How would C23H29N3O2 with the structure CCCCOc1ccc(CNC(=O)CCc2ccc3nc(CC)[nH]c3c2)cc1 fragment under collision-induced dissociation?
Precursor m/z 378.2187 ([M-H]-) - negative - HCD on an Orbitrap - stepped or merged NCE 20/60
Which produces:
41.998 | 3
120.045 | 19
143.061 | 2
158.084 | 24
171.092 | 51
172.100 | 2
190.074 | 2
214.098 | 14
215.105 | 4
216.113 | 12
378.218 | 100
